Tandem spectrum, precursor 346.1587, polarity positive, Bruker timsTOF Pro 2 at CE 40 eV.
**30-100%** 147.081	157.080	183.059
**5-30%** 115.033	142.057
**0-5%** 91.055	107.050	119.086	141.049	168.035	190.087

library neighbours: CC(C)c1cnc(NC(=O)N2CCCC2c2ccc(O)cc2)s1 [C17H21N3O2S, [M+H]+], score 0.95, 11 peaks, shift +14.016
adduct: [M+H]+
neutral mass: 345.1511
formula: C18H23N3O2S
precursor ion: C18H24N3O2S+
diagnostic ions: 91.055 = benzyl/tropylium
smiles: s1c(NC(=O)N2CCCC2c2ccc(O)cc2)nc(C(C)C)c1C
